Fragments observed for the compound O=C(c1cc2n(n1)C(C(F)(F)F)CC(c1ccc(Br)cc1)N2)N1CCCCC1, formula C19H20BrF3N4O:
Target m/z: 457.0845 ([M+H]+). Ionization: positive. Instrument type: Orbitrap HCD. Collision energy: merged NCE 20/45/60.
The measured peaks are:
    84.0803 2
    135.0163 3
    184.0493 14
    188.0429 3
    192.9648 2
    193.9598 4
    293.9875 23
    371.9968 2
    390.0054 100
    457.0840 73
